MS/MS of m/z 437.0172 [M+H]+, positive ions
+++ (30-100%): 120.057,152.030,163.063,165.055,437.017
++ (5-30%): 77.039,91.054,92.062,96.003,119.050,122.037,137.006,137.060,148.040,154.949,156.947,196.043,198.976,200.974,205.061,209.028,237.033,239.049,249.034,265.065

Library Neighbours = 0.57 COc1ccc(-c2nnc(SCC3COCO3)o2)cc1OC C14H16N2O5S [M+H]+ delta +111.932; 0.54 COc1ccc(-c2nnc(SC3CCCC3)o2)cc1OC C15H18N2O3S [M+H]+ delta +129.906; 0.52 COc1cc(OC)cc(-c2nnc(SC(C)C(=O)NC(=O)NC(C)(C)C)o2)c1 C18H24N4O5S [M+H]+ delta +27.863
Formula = C18H17BrN2O4S
Precursor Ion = C18H18BrN2O4S+
Diagnostic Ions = 77.039 = phenyl
Groups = methoxy, thioether, benzene ring, aryl bromide
Smiles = COc1ccc(-c2nnc(SCCOc3cccc(Br)c3)o2)cc1OC
Name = 2-{[2-(3-bromophenoxy)ethyl]sulfanyl}-5-(3,4-dimethoxyphenyl)-1,3,4-oxadiazole
Instrument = Bruker timsTOF Pro 2
Collision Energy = stepped 20/40/60 eV
Ccs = 201.0
